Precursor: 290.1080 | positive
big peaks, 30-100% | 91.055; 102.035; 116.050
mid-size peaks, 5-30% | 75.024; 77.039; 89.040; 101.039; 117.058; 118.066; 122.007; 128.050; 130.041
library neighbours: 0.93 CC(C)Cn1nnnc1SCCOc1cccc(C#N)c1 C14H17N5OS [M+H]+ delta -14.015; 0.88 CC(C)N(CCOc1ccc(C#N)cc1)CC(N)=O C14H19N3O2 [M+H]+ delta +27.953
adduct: [M+H]+
candidate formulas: C8H19NO10 (-0.6 ppm), C13H15N5OS (+3.4 ppm), C7H17F2N5O3S (-4.5 ppm), C12H19NO5S (+8.1 ppm); 34 CHNOPSFCl formulas within 10 ppm
formula: C13H15N5OS
fragments: 116.050 C8H6N+, 102.035 C7H4N+, 91.055 C7H7+
groups: nitrile; thioether; benzene ring
name: 3-(2-{[1-(propan-2-yl)-1H-1,2,3,4-tetrazol-5-yl]sulfanyl}ethoxy)benzonitrile
smiles: CC(C)n1nnnc1SCCOc1cccc(C#N)c1
instrument: Bruker timsTOF Pro 2
collision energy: 60 eV
ccs: 170.8
